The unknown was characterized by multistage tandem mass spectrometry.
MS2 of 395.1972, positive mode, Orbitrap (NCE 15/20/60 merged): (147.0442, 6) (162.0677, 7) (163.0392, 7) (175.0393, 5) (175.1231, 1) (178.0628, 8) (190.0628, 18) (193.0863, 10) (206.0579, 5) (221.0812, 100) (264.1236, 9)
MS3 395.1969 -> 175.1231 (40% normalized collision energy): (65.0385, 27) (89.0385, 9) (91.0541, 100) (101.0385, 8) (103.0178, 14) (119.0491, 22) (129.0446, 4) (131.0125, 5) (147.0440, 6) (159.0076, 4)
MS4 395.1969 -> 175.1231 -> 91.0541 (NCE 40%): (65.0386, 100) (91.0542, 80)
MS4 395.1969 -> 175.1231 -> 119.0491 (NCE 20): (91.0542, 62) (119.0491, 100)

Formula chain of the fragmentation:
C23H27N2O4+ -(C12H12O4)-> C11H15N2+ -(C4H8N2)-> C7H7+
What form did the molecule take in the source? [M+H]+. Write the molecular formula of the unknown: C23H26N2O4. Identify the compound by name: TG4-155. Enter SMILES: COc1cc(C=CC(=O)NCCn2c(C)cc3ccccc32)cc(OC)c1OC.
